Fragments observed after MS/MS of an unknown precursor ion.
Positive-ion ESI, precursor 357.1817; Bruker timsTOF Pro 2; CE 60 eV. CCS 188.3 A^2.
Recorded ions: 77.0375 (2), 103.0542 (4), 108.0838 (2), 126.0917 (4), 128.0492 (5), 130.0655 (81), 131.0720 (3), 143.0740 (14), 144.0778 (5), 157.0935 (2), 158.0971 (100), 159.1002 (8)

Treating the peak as [M+H]+ leaves a neutral of 357.1817 - 1.0073 = 356.1744 Da.
The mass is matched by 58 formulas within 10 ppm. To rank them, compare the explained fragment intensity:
C13H24N8O2S +0.4 ppm, 100%
C20H24N2O4 +2.3 ppm, 98%
C18H26F2N2OS +2.9 ppm, 98%
C14H25N6O3P +5.2 ppm, 98%
Tied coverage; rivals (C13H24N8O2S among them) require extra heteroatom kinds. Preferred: C20H24N2O4, +2.3 ppm, RDBE 10.
Diagnostic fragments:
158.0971 C11H12N+, loss of C9H13NO4
143.0740 C10H9N+, loss of C10H16NO4
130.0655 C9H8N+, loss of C11H17NO4; indolylmethyl (quinolinium)
128.0492 C9H6N+, loss of C11H19NO4
126.0917 C7H12NO+, loss of C13H13NO3
103.0542 C8H7+, loss of C12H18N2O4
Fragmentation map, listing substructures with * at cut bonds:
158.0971 *Cc1cn(CC)c2ccccc12
143.0740 *c1cn(CC)c2ccccc12
126.0917 *N1CC2COCCC2(*)C1
Note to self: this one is CCn1cc(CC(=O)N2CC3COCCC3(C(=O)O)C2)c2ccccc21, C20H24N2O4.
